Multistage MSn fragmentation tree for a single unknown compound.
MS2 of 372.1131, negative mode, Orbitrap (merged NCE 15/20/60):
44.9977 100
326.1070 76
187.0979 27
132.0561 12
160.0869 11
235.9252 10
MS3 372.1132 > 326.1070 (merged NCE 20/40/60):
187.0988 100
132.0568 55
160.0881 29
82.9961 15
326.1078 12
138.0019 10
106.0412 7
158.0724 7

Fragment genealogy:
C17H18N5O3S- -(CH2O2)-> C16H16N5OS-
ADDUCT: [M+HCOO]-
FORMULA: C16H17N5OS
SMILES: C(NC(=O)N1CCc2c(cnc3cc(C)nn23)C1)c1cccs1
